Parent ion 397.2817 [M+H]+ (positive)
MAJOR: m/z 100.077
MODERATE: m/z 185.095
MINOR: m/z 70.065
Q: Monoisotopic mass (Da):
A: 396.2737
Q: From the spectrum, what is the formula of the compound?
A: C20H36N4O4
Q: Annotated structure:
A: CN1CCOCC1C(=O)NCC(NC(=O)C1COCCN1C)C1CCCCC1
Q: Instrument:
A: Bruker timsTOF Pro 2
Q: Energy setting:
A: 60 eV
Q: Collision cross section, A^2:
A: 212.2
